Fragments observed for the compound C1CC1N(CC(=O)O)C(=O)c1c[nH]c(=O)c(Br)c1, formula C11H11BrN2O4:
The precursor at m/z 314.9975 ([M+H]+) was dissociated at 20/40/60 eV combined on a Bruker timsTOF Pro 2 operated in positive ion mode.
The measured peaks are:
94.028 = 7 (C5H4NO+) / 116.070 = 7 (C5H10NO2+) / 116.934 = 14 / 117.058 = 8 / 155.944 = 10 (C5H3BrN+) / 171.939 = 11 (C5H3BrNO+) / 172.947 = 16 / 199.934 = 40 (C6H3BrNO2+) / 217.944 = 10 / 240.961 = 15 (C8H6BrN2O2+) / 314.998 = 100 (C11H12BrN2O4+)
CCS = 160.3
